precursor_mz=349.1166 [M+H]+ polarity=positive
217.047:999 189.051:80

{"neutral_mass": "348.1086", "formula": "C18H15F3N2O2", "fragments": "189.051 C12H7F2+", "groups": "amide, benzene ring, pyrrolidine, aryl fluoride", "smiles": "NC(=O)C1CC(F)CN1C(=O)c1ccc(-c2ccc(F)cc2)cc1F", "instrument": "Bruker timsTOF Pro 2", "collision_energy": "40 eV", "ccs": "257.3"}
